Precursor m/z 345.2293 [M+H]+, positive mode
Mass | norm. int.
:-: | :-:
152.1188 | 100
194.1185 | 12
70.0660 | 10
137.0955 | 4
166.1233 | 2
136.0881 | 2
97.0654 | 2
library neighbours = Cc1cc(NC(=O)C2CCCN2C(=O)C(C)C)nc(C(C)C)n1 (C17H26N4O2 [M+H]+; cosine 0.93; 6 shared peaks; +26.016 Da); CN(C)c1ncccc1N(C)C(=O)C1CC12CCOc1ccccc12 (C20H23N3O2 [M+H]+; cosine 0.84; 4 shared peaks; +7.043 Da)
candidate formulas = C10H30FN8O2P (+2.0 ppm), C19H28N4O2 (+2.3 ppm), C14H29ClN8 (+4.8 ppm); 22 CHNOPSFCl formulas within 10 ppm
formula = C19H28N4O2
smiles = Cc1cc(NC(=O)C2CCCN2C(=O)C2CCCC2)nc(C(C)C)n1
instrument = Bruker timsTOF Pro 2
collision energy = 40 eV
ccs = 191.7
